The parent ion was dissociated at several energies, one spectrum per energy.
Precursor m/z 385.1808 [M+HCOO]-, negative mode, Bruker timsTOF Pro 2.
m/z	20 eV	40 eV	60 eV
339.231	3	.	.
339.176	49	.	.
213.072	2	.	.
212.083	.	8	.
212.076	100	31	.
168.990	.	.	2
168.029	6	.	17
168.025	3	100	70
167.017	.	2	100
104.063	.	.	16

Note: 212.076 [C10H14NO2S-] is the top peak at low CE, replaced by 167.017 [C8H7O2S-] once the energy is high.
1. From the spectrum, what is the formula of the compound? C17H28N2O3S
2. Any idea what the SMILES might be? CC(C(=O)NC(C)C(C)(C)C)c1ccc(S(=O)(=O)N(C)C)cc1
